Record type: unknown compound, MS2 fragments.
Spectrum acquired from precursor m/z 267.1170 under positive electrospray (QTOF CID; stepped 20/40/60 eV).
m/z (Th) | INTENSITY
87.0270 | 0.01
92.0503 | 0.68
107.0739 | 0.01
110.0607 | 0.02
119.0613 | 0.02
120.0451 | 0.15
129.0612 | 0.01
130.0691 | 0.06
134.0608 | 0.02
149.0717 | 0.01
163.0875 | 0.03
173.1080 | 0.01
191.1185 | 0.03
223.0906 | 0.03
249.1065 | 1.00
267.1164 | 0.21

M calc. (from [M+H]+): 267.1170 - 1.0073 = 266.1097 Da
Mass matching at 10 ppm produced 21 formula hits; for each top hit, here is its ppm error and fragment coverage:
C8H13F3N6O -2.1 ppm, 37%
C13H18N2O2S +3.1 ppm, 100%
C12H20ClFO3 +4.6 ppm, 49%
C11H20FO4P +5.3 ppm, 49%
C10H16F2N2O4 +7.2 ppm, 51%
The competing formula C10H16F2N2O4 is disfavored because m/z 130.0691, explained by C13H18N2O2S as C6H12NS+, is not a subformula ion of it.
In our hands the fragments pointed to C13H18N2O2S: +3.1 ppm, RDBE 6.
Observed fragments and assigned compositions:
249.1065 C13H17N2OS+, loss of water (H2O)
163.0875 C9H11N2O+, loss of C4H8OS
130.0691 C6H12NS+, loss of C7H7NO2
120.0451 C7H6NO+, loss of C6H13NOS
92.0503 C6H6N+, loss of C7H13NO2S
Likely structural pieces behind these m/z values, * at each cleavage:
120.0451 *C(=O)c1cccc(C)n1
92.0503 *c1cccc(C)n1
Identified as 6-methyl-4-(6-methylpyridine-2-carbonyl)-1lambda4,4-thiazepan-1-one (C13H18N2O2S); SMILES: Cc1cccc(C(=O)N2CCS(=O)CC(C)C2)n1
Stereoisomers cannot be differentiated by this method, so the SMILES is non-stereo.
